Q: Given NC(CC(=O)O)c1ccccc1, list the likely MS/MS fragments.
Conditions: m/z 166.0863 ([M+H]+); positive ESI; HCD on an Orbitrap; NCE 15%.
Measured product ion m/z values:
107.0488	999
131.0488	71	C9H7O+
149.0594	225	C9H9O2+
166.0860	24	C9H12NO2+
